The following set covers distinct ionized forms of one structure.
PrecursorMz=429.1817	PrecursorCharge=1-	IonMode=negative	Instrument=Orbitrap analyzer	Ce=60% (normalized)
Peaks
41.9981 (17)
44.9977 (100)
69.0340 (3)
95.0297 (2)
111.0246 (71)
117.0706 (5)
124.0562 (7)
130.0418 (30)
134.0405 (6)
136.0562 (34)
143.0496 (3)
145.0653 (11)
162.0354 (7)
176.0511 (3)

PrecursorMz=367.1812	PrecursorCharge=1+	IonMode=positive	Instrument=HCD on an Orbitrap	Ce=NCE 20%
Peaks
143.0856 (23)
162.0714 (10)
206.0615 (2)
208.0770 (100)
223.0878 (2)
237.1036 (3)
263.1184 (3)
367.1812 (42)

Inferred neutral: 384.1835 from 429.1817 as [M+HCOO]-; 384.1845 from 367.1812 as [M+H-H2O]+
- Molecular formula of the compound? C22H25FN2O3
- Assign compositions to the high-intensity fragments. from the [M+H-H2O]+ precursor, 237.1036 C12H14FN2O2+; 208.0770 C11H11FNO2+; 162.0714 C10H9FN+; 143.0856 C11H11+
- Please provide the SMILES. O=C(NCC1(C(O)c2ccccc2)CC1)c1cc(F)ccc1N1CCOCC1
